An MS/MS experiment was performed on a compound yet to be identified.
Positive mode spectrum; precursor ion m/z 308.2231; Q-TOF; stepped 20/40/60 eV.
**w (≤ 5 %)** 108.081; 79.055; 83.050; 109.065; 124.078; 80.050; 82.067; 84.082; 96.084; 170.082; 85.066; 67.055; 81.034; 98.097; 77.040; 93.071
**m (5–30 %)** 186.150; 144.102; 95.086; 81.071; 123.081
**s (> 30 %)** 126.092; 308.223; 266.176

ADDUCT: [M+H]+
FORMULA: C18H29NO3
SMILES: CC(C)OC(=O)CC1CCCN(C(=O)CC2=CCCCC2)C1
